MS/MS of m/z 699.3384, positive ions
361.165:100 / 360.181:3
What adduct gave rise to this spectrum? [2M+Na]+
Neutral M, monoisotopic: 338.1743
Suggest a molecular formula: C19H22N4O2
Identify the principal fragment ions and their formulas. 361.165 C19H22N4NaO2+
Instrument: Bruker timsTOF Pro 2
CE: stepped 20/40/60 eV
Collision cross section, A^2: 260.4
